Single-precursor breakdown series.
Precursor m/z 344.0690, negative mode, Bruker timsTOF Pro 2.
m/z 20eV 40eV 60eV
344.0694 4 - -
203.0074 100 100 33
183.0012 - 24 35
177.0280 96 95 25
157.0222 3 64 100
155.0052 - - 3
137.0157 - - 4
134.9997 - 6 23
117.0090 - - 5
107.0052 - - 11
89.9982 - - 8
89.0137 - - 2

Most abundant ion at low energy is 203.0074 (C7H2F3N2O2-); at high energy it is 157.0222 (C6H3F2N2O-).
{"adduct": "[M-H]-", "formula": "C14H14F3N3O2S", "smiles": "CC(Cc1ccsc1)NC(=O)Nc1cc(C(F)(F)F)c[nH]c1=O"}
